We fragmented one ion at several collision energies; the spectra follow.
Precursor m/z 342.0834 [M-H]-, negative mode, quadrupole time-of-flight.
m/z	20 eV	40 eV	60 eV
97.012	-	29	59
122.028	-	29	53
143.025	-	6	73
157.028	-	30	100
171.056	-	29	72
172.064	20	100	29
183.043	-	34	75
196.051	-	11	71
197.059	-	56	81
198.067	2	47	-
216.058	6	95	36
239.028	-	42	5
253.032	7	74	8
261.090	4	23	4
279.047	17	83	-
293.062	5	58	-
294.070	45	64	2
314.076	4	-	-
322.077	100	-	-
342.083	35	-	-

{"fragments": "322.077 C16H12N5OS-; 97.012 C5H5S-", "formula": "C16H14FN5OS", "smiles": "Cc1ccc(C(=O)Nc2cc(-n3nnnc3C3CC3)ccc2F)s1"}
